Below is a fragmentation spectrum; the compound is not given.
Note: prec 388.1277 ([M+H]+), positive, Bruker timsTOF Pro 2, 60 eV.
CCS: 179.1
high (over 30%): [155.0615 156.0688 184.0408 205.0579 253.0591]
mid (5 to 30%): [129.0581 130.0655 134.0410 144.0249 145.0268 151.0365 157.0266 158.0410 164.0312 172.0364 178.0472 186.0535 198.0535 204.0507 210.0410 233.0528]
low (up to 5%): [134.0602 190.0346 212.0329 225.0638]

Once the [M+H]+ adduct is accounted for, M = 388.1277 - 1.0073 = 387.1204 Da.
Of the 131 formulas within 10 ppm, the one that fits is C20H16F3N3O2 (+2.5 ppm, RDBE 13).
Annotated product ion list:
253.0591 C12H8F3N2O+, loss of C8H9NO
225.0638 C11H8F3N2+, loss of C9H9NO2
210.0410 C10H5F3N2+, loss of C10H12NO2
145.0268 C7H4F3+, loss of C13H13N3O2
134.0602 C8H8NO+, loss of C12H9F3N2O
Everything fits N,6-dimethyl-4-oxo-N-phenyl-1-[3-(trifluoromethyl)phenyl]-1,4-dihydropyridazine-3-carboxamide, C20H16F3N3O2, SMILES Cc1cc(=O)c(C(=O)N(C)c2ccccc2)nn1-c1cccc(C(F)(F)F)c1.
